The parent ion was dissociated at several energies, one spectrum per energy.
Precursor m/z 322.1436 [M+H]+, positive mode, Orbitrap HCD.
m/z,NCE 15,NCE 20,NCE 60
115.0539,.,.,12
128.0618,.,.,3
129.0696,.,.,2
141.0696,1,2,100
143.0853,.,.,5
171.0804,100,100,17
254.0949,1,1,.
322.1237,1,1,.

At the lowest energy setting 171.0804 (C12H11O+) is the base peak; at the highest, 141.0696 (C11H9+) is.
{"fragments": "171.0804 C12H11O+, 141.0696 C11H9+, 115.0539 C9H7+", "formula": "C20H19NO3", "smiles": "COc1ccc2ccccc2c1CNCc1ccc(C(=O)O)cc1"}
